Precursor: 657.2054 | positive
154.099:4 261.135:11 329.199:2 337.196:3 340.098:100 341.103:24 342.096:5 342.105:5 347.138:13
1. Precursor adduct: [2M+Na]+
2. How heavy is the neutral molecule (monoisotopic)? 317.1086
3. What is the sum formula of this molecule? C17H19NO3S
4. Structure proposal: O=C(NCC(CC)(C(=O)O)c1ccccc1)c1ccc(C)s1
5. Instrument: Bruker timsTOF Pro 2
6. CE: 40 eV
7. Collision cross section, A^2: 252.5
